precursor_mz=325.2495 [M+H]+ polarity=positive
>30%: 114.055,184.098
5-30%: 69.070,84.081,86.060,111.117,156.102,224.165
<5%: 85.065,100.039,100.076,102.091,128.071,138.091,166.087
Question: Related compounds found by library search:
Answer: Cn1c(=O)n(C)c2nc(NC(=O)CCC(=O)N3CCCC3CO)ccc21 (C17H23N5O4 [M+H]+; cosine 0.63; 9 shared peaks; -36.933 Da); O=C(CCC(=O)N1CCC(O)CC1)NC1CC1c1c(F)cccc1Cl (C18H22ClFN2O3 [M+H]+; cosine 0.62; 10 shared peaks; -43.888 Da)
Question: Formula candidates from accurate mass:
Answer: C15H33FN2O4 (-0.7 ppm), C18H32N2O3 (+2.9 ppm), C16H34F2N2S (+3.5 ppm), C13H33ClN6O (+5.5 ppm), C23H32O (-9.5 ppm); 12 CHNOPSFCl formulas within 10 ppm
Question: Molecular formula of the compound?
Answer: C18H32N2O3
Question: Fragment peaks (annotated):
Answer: 224.165 C13H22NO2+; 184.098 C9H14NO3+; 156.102 C8H14NO2+; 114.055 C5H8NO2+; 111.117 C8H15+; 86.060 C4H8NO+; 84.081 C5H10N+; 69.070 C5H9+
Question: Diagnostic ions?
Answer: 84.081 = tetrahydropyridinium (piperidine type)
Question: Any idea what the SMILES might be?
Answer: C(=O)(CCC(=O)N1CCC(O)CC1)N(C)C(C)C1CCCCC1
Question: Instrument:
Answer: Bruker timsTOF Pro 2
Question: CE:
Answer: 40 eV
Question: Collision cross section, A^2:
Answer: 187.8
